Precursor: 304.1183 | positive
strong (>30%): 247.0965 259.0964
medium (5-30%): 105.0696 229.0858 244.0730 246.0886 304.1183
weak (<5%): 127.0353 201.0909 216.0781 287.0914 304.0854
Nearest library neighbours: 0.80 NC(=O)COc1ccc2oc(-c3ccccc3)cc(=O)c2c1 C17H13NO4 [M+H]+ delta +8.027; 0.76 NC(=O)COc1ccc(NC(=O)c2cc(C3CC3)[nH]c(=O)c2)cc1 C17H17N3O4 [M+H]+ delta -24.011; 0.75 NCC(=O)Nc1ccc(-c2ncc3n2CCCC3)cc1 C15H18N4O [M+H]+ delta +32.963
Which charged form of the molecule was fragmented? [M+H]+
Which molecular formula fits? C16H17NO5
What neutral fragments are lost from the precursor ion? CH3NO (formamide (or NH3 + CO)) to 259.0964
What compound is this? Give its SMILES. COc1ccc2c3c(c(=O)oc2c1OCC(N)=O)CCCC3
MS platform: Orbitrap ID-X
Which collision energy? NCE 30
